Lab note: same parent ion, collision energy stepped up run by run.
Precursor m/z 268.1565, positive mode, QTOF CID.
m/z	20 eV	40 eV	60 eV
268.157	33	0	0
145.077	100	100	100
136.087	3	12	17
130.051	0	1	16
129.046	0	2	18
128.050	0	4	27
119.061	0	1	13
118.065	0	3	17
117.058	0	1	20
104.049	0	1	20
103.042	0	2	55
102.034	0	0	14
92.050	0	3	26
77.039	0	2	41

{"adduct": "[M+H]+", "fragments": "145.077 C9H9N2+, 136.087 C7H10N3+, 129.046 C8H5N2+, 128.050 C9H6N+, 119.061 C7H7N2+, 102.034 C7H4N+, 77.039 C6H5+", "formula": "C15H17N5", "smiles": "Cc1ccnc(N(C)Cc2nc3ccccc3n2C)n1"}
